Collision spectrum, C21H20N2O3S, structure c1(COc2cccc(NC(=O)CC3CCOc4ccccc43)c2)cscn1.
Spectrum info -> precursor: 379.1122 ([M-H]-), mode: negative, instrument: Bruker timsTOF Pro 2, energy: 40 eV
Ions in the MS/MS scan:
**+++ (above 30% of base peak)** 164.0172,147.0811,108.0457,107.0377
**++ (5-30%)** 205.0439,178.0334,173.0602,172.0637,171.0566,145.0656,134.0233,120.0445
